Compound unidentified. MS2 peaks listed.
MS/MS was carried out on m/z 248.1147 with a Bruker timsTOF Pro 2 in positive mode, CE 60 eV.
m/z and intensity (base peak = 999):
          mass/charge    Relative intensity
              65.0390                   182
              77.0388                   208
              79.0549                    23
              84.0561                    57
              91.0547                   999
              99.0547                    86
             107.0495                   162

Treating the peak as [M+H]+ leaves a neutral of 248.1147 - 1.0073 = 247.1074 Da.
Searched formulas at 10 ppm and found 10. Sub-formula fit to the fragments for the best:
C6H16F3N5S -1.7 ppm, 58%
C11H13N5O2 +2.0 ppm, 100%
C8H14FN5O3 -2.6 ppm, 100%
C9H18N3O3P -4.7 ppm, 100%
C6H13F4N5O +7.3 ppm, 69%
Result: C11H13N5O2 (+2.0 ppm, RDBE 8). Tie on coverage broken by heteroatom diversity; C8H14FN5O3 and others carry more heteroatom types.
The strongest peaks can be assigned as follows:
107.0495 C7H7O+, loss of C4H7N5O
91.0547 C7H7+, loss of C4H7N5O2
77.0388 C6H5+, loss of C5H9N5O2; phenyl
65.0390 C5H5+, loss of C6H9N5O2
Cleavage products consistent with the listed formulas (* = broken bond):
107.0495 *Oc1ccc(C)cc1
91.0547 *c1ccc(C)cc1
77.0388 *c1ccc(*)cc1
The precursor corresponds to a C11H13N5O2 species with structure Cc1ccc(OCC(=O)Nc2nnn(C)n2)cc1.
